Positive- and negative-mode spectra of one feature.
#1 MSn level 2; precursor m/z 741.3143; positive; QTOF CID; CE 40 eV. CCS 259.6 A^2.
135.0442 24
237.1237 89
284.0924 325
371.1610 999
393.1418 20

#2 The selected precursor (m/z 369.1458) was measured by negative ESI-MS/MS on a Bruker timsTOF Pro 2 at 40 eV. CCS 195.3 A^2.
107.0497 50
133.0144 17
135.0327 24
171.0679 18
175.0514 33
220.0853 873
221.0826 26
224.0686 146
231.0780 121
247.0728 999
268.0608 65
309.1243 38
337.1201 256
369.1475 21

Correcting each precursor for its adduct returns 370.1535 from 741.3143 as [2M+H]+, 370.1531 from 369.1458 as [M-H]-.
Candidate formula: C20H22N2O5. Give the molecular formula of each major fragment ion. from the [2M+H]+ precursor, 371.1610 C20H23N2O5+, 284.0924 C16H14NO4+, 237.1237 C12H17N2O3+. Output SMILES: COc1ccc(C(=O)N2CCOCC2)cc1NC(=O)C1CC1c1ccco1. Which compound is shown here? 2-(furan-2-yl)-N-[2-methoxy-5-(morpholine-4-carbonyl)phenyl]cyclopropane-1-carboxamide.
